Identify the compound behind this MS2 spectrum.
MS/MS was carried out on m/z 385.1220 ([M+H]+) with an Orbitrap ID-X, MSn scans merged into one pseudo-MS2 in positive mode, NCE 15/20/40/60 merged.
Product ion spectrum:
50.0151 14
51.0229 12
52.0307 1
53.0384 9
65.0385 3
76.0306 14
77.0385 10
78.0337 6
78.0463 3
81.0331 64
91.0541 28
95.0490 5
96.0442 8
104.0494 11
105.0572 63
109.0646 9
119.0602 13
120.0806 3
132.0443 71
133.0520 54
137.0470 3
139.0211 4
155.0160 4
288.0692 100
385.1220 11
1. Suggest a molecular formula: C20H20N2O4S
2. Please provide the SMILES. Cc1ccc(S(=O)(=O)N(C)c2ccc(C(=O)NCc3ccco3)cc2)cc1
